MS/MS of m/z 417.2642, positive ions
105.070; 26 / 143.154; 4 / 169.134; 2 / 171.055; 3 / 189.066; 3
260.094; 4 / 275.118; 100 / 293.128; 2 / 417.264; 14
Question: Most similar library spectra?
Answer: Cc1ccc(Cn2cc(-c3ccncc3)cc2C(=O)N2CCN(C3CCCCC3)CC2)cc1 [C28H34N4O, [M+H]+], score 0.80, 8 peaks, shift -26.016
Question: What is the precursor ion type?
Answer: [M+H]+
Question: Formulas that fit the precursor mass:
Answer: C26H32N4O (-1.7 ppm), C15H34F2N6O5 (+2.5 ppm), C20H37ClF4N2 (-2.9 ppm), C19H38F2O7 (-3.9 ppm); 30 CHNOPSFCl formulas within 5 ppm
Question: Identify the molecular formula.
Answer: C26H32N4O
Question: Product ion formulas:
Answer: 275.118 C18H15N2O+, 260.094 C17H12N2O+, 143.154 C8H19N2+, 105.070 C8H9+
Question: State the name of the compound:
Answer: 1-{1-[(2-METHYLPHENYL)METHYL]-4-(PYRIDIN-4-YL)-1H-PYRROLE-2-CARBONYL}-4-(2-METHYLPROPYL)PIPERAZINE
Question: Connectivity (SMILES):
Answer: Cc1ccccc1Cn1cc(-c2ccncc2)cc1C(=O)N1CCN(CC(C)C)CC1
Question: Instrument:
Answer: Orbitrap ID-X
Question: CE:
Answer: 45% (normalized)
